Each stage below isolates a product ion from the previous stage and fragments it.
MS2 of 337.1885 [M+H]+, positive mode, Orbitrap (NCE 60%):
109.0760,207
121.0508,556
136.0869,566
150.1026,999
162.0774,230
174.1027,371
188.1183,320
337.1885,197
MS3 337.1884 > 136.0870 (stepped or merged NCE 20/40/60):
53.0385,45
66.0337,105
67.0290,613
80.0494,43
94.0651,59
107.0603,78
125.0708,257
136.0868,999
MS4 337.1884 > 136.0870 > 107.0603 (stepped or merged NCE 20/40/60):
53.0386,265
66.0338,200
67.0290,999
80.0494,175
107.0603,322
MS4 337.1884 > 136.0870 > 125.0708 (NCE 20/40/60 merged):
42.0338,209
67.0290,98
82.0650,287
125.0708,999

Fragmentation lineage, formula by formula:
C17H21N8+ -(C10H11N5)-> C7H10N3+ -(CH3N)-> C6H7N2+
{"formula": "C17H20N8", "smiles": "Cc1cc(C)nc(N2CC3CN(c4ccc5nncn5n4)CC3C2)n1"}
